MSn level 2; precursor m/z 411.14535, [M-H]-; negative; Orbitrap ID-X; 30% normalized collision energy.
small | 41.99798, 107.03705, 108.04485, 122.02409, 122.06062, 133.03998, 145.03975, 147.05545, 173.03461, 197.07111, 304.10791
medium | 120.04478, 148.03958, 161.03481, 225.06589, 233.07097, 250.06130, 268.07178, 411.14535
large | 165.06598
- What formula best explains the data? C24H20N4O3
- Product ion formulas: 268.07178 C14H10N3O3-; 165.06598 C8H9N2O2-; 148.03958 C8H6NO2-
- What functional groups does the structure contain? amide, lactam, benzene ring, pyridine, indole
- Proposed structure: O=C(CN1C(=O)c2cccnc2Oc2ccccc21)NCCc1c[nH]c2ccccc12
